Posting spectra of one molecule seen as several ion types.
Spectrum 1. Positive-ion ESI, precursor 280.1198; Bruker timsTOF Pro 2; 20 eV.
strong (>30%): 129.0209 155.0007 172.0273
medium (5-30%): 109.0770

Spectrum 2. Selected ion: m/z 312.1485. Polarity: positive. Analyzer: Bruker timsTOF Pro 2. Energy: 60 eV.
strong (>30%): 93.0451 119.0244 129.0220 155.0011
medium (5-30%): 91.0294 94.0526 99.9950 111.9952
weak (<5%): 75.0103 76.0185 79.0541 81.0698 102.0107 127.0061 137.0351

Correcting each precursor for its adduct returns 311.1387 from 280.1198 as [M+H-CH3OH]+, 311.1412 from 312.1485 as [M+H]+.
FORMULA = C15H22ClN3O2
FRAGMENTS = from the [M+H]+ precursor, 155.0011 C6H4ClN2O+; 129.0220 C5H6ClN2+; 119.0244 C6H3N2O+; 111.9952 C5H3ClN+; 93.0451 C5H5N2+
SMILES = COC1CCC(CCNC(=O)Nc2cncc(Cl)c2)CC1
